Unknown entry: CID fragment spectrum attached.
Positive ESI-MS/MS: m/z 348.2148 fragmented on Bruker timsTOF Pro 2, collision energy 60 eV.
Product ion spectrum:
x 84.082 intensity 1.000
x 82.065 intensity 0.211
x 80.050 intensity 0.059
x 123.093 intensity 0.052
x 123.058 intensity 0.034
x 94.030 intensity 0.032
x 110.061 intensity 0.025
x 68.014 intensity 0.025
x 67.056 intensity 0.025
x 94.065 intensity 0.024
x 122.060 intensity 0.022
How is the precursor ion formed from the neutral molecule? [M+H]+. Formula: C16H25N7O2. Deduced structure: CC(NC(=O)c1cn(C2CCNCC2)nn1)c1nc(C(C)(C)C)no1.
